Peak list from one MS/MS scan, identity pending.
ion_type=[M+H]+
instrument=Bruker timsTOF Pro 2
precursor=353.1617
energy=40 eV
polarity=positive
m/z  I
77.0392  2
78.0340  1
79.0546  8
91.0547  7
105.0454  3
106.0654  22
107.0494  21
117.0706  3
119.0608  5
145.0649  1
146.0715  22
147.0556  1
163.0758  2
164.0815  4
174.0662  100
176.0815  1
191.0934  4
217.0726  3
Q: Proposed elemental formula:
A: C19H20N4O3
Q: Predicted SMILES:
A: Cc1cc2ncc(C(=O)NC(c3ccccc3)C(C)C(=O)O)c(C)n2n1
